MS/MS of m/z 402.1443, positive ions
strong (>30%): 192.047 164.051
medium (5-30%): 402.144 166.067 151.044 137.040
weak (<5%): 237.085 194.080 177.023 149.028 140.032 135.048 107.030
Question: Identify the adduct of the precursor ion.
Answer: [M+H]+
Question: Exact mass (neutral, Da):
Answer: 401.1363
Question: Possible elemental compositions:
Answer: C18H19F4N3O3 (+1.9 ppm), C17H33Cl2NOS2 (-2.6 ppm), C13H26Cl2FN7S (+9.7 ppm); 136 CHNOPSFCl formulas within 10 ppm
Question: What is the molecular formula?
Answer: C18H19F4N3O3
Question: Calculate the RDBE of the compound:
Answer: 9
Question: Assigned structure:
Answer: c1c(C(=O)NCC2CCN(C(=O)C(F)(F)F)CC2)[nH]c2c(F)ccc(OC)c12
Question: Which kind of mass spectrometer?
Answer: Bruker timsTOF Pro 2
Question: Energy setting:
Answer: stepped 20/40/60 eV
Question: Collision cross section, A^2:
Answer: 189.3
